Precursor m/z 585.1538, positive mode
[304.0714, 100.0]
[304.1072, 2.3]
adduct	[2M+Na]+
formula	C14H16ClNO3
instrument	Bruker timsTOF Pro 2
collision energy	40 eV
ccs	230.9
